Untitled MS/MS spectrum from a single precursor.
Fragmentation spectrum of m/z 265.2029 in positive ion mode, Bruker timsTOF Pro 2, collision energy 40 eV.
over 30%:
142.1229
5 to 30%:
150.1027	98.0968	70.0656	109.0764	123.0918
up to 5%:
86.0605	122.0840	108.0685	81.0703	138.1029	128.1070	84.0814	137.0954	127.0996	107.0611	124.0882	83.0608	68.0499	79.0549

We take [M+H]+, so the intact neutral weighs 265.2029 - 1.0073 = 264.1956 Da.
Neutral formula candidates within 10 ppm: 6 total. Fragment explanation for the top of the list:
C11H25FN4O2 -2.0 ppm, 69%
C14H24N4O +2.3 ppm, 100%
C12H29N2O2P -3.9 ppm, 69%
C13H28O5 +7.4 ppm, 0%
C7H21FN10 +8.2 ppm, 35%
The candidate C14H24N4O wins on explained fragment intensity; error +2.3 ppm, RDBE 5.
Can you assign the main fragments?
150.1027 C8H12N3+, loss of C6H13NO
142.1229 C8H16NO+, loss of C6H9N3
109.0764 C6H9N2+, loss of C8H16N2O
98.0968 C6H12N+, loss of C8H13N3O
70.0656 C4H8N+, loss of C10H17N3O
What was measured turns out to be Cc1cc(NCCN2CCOC(C)(C)C2)nc(C)n1, i.e. C14H24N4O.
